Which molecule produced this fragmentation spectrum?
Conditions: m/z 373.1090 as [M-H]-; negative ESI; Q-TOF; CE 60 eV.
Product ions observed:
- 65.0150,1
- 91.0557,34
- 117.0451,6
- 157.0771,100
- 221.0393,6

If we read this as [M-H]-, the neutral should be 373.1090 + 1.0073 = 374.1163 Da.
A 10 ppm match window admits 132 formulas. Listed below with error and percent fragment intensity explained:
C14H12F2N10O -0.2 ppm, 100%
C17H24Cl2N2O3 -0.3 ppm, 100%
C16H18N6O3S +0.4 ppm, 100%
C24H14N4O -1.3 ppm, 100%
C17H11FN10 +2.8 ppm, 100%
Equal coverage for C16H18N6O3S and C24H14N4O in the MS/MS; the formula we report is C16H18N6O3S (+0.4 ppm, RDBE 11).
Explaining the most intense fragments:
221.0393 C10H9N2O2S-, loss of C6H8N4O
157.0771 C10H9N2-, loss of C6H8N4O3S
91.0557 C7H7-, loss of C9H10N6O3S
So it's NC(=O)CCn1ccc(NS(=O)(=O)c2cnn(Cc3ccccc3)c2)n1, which fits C16H18N6O3S.
